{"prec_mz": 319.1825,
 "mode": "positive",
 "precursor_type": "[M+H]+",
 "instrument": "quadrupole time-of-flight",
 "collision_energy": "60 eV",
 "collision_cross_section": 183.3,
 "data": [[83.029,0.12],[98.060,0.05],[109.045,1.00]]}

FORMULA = C18H23FN2O2
FRAGMENTS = 109.045 C7H6F+, 98.060 C5H8NO+
SMILES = CN1C(=O)CCC1C(=O)NC(c1ccc(F)cc1)C1CCCC1
